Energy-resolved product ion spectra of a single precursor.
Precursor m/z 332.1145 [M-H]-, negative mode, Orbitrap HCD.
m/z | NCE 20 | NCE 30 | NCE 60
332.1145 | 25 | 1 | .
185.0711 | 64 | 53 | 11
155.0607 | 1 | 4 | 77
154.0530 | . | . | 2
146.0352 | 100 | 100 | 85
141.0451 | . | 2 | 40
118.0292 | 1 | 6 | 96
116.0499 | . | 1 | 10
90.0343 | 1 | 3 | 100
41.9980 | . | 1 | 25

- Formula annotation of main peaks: 155.0607 C10H7N2-; 141.0451 C9H5N2-; 41.9980 CNO-
- Which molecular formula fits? C18H15N5O2
- Canonical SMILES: O=C(NCCn1nnc2ccccc2c1=O)c1c[nH]c2ccccc12
